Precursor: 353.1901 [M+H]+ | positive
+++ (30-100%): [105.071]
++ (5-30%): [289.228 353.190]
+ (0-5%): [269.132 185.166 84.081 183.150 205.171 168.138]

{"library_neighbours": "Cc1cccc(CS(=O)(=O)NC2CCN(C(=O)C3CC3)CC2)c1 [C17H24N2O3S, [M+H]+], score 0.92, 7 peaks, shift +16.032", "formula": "C18H28N2O3S", "smiles": "O=S(=O)(Cc1ccccc1C)NC1CCN(C(=O)CC(C)C)CC1", "instrument": "Bruker timsTOF Pro 2", "collision_energy": "20 eV", "ccs": "183.9"}
